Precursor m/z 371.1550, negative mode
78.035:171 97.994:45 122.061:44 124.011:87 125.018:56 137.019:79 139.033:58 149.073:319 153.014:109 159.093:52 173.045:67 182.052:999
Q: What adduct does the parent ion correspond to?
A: [M-H]-
Q: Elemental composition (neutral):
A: C19H24N4O2S
Q: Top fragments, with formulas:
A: 182.052 C8H10N2OS-; 153.014 C6H5N2OS-; 149.073 C8H9N2O-; 124.011 C5H4N2S-; 78.035 C5H4N-
Q: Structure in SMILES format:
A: C(=O)(Nc1ncc(C2CCOCC2)s1)N1CC(C)(C)C1c1ccncc1
Q: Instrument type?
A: Bruker timsTOF Pro 2
Q: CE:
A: 60 eV
Q: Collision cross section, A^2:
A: 202.7
